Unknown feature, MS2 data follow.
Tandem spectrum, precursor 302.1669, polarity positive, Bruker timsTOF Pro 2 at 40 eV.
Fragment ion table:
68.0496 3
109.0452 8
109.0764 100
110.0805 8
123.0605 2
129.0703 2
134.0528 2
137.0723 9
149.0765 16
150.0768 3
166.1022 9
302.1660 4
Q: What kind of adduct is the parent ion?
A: [M+H]+
Q: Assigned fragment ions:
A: 166.1022 C10H13FN+, 149.0765 C10H10F+, 109.0764 C6H9N2+
Q: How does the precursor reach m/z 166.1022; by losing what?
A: C7H8N2O
Q: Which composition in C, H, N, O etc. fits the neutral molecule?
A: C17H20FN3O
Q: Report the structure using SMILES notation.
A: Cc1n[nH]c(C)c1CC(=O)N1CCc2cc(F)ccc2C1C
